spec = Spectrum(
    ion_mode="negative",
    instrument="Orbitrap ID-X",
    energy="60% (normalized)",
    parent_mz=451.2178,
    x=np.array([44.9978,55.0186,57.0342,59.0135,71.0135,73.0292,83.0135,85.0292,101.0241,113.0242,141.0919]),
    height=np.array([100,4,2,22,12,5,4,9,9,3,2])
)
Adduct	[M+HCOO]-
Formula	C19H34O9
Fragments	71.0135 C3H3O2-; 59.0135 C2H3O2-; 44.9978 CHO2-
Diagnostic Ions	113.0242 = hexuronic-acid or hexose ring fragment, 59.0135 = acetate or sugar cross-ring ion
Smiles	CC(O)C=CC1(O)C(C)C(O)C(OC2OC(CO)C(O)C(O)C2O)CC1(C)C
Name	2,4-Dihydroxy-4-[(1E)-3-hydroxy-1-buten-1-yl]-3,5,5-trimethylcyclohexyl beta-D-glucopyranoside
